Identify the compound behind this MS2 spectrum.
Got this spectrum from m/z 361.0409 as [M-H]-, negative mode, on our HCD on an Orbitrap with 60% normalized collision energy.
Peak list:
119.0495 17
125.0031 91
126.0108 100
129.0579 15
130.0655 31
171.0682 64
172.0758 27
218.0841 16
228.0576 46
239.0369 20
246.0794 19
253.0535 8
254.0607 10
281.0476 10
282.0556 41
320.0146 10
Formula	C17H15ClN2O3S
Name	N-(4-CHLOROPHENYL)-4-(3,5-DIMETHYL-1,2-OXAZOL-4-YL)BENZENE-1-SULFONAMIDE
Smiles	Clc1ccc(NS(=O)(=O)c2ccc(-c3c(C)noc3C)cc2)cc1
